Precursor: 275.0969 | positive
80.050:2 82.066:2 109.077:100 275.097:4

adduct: [M+H]+
formula: C13H14N4OS
smiles: Cc1cn(C)nc1Cn1cnc2c(C)csc2c1=O
instrument: Bruker timsTOF Pro 2
collision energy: 20/40/60 eV combined
